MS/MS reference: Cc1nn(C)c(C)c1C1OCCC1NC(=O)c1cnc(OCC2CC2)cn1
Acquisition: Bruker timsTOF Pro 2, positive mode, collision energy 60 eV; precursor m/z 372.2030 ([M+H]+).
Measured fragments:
[[68.0141,3],[86.0611,13],[95.0246,100],[107.0614,2],[109.0766,4],[111.0923,13],[123.0196,55],[123.0923,48],[137.1075,3],[146.0845,2],[151.0871,3],[161.1080,3],[162.0671,3],[178.1346,2],[190.0619,10],[208.0730,3]]
